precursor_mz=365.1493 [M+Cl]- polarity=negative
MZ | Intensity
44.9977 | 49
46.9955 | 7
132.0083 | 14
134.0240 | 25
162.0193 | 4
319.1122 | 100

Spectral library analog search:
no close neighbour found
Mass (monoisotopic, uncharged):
330.1804
Candidate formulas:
C13H26ClF3N4 (+0.3 ppm), C16H22N6O2 (-1.6 ppm), C15H26N2O6 (+2.5 ppm); 16 CHNOPSFCl formulas within 5 ppm
Composition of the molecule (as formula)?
C16H22N6O2
Which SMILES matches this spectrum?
N1(C(=O)C2CCOC2)CCCN(c2ccc3nnc(C)n3n2)CC1
Instrument:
Orbitrap ID-X
CE:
merged NCE 15/20/60
